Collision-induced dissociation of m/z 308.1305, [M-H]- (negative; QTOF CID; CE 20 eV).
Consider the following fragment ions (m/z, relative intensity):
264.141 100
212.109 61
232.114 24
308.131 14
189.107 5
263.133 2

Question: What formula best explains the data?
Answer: C16H20FNO4
Question: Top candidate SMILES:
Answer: COC1(C(=O)Nc2ccc(CC(=O)O)c(F)c2)CCCCC1
